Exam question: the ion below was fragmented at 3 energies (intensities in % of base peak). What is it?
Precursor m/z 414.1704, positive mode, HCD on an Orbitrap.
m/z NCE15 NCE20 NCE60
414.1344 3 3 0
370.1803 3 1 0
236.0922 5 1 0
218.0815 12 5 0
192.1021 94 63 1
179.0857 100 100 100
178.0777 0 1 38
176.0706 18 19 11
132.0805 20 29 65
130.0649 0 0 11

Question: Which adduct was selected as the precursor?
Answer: [M+H]+
Question: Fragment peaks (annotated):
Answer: 218.0815 C12H12NO3+, 192.1021 C11H14NO2+, 179.0857 C14H11+, 178.0777 C14H10+, 176.0706 C10H10NO2+, 132.0805 C9H10N+, 130.0649 C9H8N+
Question: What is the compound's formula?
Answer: C26H23NO4
Question: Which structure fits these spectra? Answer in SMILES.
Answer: O=C(O)CC1Cc2ccccc2CN1C(=O)OCC1c2ccccc2-c2ccccc21
